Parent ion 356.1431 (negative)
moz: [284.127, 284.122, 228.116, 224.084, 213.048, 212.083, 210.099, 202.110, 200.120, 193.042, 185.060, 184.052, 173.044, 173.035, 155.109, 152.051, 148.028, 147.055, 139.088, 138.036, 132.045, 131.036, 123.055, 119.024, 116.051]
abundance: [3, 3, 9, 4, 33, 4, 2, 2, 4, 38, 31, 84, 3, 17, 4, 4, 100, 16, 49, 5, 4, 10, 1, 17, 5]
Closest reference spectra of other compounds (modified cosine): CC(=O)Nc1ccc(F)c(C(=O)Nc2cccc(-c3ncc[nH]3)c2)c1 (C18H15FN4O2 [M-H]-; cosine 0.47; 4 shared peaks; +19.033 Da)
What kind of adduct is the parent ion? [M+HCOO]-
Predicted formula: C15H19F2N3O2
Annotate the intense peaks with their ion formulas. 213.048 C9H7F2N2O2-, 193.042 C9H6FN2O2-, 173.035 C9H5N2O2-, 148.028 C7H4N2O2-, 147.055 C8H7N2O-, 139.088 C7H11N2O-, 138.036 C7H5FNO-, 119.024 C6H3N2O-
2D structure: C#CC(NC(=O)NCc1cccnc1OCC(F)F)C(C)C
Instrument: Bruker timsTOF Pro 2
CE: 40 eV
Collision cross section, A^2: 182.8
